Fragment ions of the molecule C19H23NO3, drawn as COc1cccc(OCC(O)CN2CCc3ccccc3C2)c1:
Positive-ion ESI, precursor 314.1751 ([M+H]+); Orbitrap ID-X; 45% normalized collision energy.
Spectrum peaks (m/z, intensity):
1) mz = 44.0494 y = 47
2) mz = 86.0599 y = 24
3) mz = 135.0805 y = 17
4) mz = 146.0965 y = 100
5) mz = 163.0755 y = 24
6) mz = 172.1124 y = 51
7) mz = 190.1229 y = 62
8) mz = 314.1758 y = 13
